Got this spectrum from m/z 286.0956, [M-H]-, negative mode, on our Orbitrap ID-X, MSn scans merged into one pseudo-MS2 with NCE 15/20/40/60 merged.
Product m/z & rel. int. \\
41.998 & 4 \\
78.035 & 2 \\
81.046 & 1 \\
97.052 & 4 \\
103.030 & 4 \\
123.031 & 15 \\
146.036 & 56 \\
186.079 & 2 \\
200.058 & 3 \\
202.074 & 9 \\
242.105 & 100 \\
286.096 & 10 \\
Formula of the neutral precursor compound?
C13H13N5O3
Which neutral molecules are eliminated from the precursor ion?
CO2 (carbon dioxide) to 242.105
Translate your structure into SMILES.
Cc1nnc(NC(=O)c2ccc(C(=O)O)nc2)n1C1CC1
